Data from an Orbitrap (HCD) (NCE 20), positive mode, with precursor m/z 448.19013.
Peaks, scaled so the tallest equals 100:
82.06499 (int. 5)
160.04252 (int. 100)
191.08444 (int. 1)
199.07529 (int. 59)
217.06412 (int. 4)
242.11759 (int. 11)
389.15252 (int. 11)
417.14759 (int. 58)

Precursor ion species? [M+H]+
Monoisotopic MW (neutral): 447.1828
Q: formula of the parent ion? C22H30N3O5S+
Main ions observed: 417.14759 C21H25N2O5S+; 389.15252 C20H25N2O4S+; 242.11759 C15H16NO2+; 217.06412 C8H13N2O3S+; 199.07529 C13H11O2+; 160.04252 C6H10NO2S+; 82.06499 C5H8N+
Assign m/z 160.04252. C6H10NO2S+
Neutral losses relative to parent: CH5N (methylamine) to 417.14759
Formula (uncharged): C22H29N3O5S
In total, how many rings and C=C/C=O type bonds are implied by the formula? 10
Which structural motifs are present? amide; sulfonamide; benzene ring; pyrrolidine; furan
Annotation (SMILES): CCc1ccc(-c2ccc(C(=O)N(CC(=O)NC)CC3CCN(S(C)(=O)=O)C3)o2)cc1
